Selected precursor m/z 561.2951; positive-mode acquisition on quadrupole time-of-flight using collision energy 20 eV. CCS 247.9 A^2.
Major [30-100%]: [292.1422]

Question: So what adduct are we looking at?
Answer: [2M+Na]+
Question: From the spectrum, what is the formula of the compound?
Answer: C16H19N3O
Question: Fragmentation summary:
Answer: 292.1422 C16H19N3NaO+
